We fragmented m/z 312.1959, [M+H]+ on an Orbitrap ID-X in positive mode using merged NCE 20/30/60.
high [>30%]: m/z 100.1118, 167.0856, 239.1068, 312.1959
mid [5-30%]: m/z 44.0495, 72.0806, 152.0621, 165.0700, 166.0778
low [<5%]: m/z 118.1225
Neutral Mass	311.1885
Precursor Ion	C20H26NO2+
Fragments	239.1068 C16H15O2+; 167.0856 C13H11+; 165.0700 C13H9+; 100.1118 C6H14N+; 72.0806 C4H10N+
Neutral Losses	C4H11N (diethylamine) to 239.1068
Formula	C20H25NO2
Rdbe	9
Class	Diphenylmethanes
Groups	ester, tertiary amine, benzene ring
Smiles	CCN(CC)CCOC(=O)C(c1ccccc1)c1ccccc1
Name	adiphenine
